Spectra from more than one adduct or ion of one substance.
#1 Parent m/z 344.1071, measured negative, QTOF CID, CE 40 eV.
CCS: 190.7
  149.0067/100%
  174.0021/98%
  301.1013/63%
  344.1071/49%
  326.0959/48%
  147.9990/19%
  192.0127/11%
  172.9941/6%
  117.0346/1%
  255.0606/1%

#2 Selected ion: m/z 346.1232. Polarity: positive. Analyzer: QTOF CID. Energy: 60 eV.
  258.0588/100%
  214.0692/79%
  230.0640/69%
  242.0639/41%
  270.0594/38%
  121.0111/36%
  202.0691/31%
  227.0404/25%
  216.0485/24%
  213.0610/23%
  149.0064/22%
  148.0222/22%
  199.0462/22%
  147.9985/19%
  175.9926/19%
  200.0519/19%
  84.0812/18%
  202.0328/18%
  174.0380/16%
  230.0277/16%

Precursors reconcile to 345.1144 from 344.1071 as [M-H]-; 345.1159 from 346.1232 as [M+H]+.
- Anyone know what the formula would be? C17H19N3O3S
- Which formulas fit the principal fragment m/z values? from the [M-H]- precursor, 326.0959 C17H16N3O2S-, 301.1013 C16H17N2O2S-, 174.0021 C9H4NOS-, 172.9941 C9H3NOS-
- So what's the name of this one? 5-[2-(1-acetylpiperidin-3-yl)-1,3-thiazol-4-yl]-2-hydroxybenzamide
- Structure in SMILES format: CC(=O)N1CCCC(c2nc(-c3ccc(O)c(C(N)=O)c3)cs2)C1
